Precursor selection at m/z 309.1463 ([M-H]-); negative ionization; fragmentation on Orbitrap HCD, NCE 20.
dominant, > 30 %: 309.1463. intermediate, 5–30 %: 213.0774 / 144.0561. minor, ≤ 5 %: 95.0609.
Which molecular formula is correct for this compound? C16H18N6O. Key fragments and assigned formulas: 213.0774 C11H9N4O-, 144.0561 C8H6N3-, 95.0609 C5H7N2-. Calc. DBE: 11. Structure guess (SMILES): Cc1cc(C)n(CCNC(=O)c2cc(-c3ccccn3)n[nH]2)n1.
